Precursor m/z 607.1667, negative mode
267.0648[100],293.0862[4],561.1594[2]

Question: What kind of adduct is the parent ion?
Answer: [M+HCOO]-
Question: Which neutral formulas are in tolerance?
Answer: C27H30O13 (-0.3 ppm), C28H25F2N6O3P (-1.6 ppm), C24H27F5N4O4S (+2.1 ppm), C18H35N4O12PS (-4.4 ppm), C29H32F2O5S2 (+4.6 ppm); 353 CHNOPSFCl formulas within 5 ppm
Question: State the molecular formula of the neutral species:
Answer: C27H30O13
Question: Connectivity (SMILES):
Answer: COc1ccc(-c2coc3cc(OC4OC(CO)C(O)C(O)C4OC4OCC(O)(CO)C4O)ccc3c2=O)cc1
Question: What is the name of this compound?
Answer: Glycyroside
Question: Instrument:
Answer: Orbitrap ID-X
Question: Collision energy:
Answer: 15% (normalized)
